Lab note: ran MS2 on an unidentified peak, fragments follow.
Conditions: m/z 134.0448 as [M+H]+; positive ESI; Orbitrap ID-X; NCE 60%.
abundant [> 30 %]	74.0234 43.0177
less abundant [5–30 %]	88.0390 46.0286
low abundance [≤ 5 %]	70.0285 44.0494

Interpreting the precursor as [M+H]+ gives M = 134.0448 - 1.0073, i.e. 133.0375 Da.
No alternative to C4H7NO4 lies within 5 ppm; its error is +0.1 ppm and RDBE is 2.
Main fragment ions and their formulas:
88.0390 C3H6NO2+, loss of formic acid (or H2O + CO) (CH2O2)
74.0234 C2H4NO2+, loss of acetic acid (C2H4O2)
46.0286 CH4NO+, loss of C3H4O3
43.0177 C2H3O+, loss of C2H5NO3
Compound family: Organic acids and derivatives > Carboxylic acids and derivatives > Amino acids, peptides, and analogues
Pretty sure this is OC(=O)CC(N)C(=O)O - formula checks out as C4H7NO4.
